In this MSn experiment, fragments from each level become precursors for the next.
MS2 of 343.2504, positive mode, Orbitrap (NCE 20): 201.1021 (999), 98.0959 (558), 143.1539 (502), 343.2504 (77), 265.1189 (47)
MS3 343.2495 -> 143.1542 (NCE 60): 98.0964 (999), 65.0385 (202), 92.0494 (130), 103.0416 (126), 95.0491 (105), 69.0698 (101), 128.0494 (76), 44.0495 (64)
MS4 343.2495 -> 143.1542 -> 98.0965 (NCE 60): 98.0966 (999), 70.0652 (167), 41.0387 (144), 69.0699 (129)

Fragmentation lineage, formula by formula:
C20H31N4O+ -(C12H12N2O)-> C8H19N2+ -(C2H7N)-> C6H12N+
{"adduct": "[M+H]+", "formula": "C20H30N4O", "smiles": "n1c(CC(C)(C)C(=O)N2CCC(CN(C)C)CC2)[nH]c2ccccc12"}
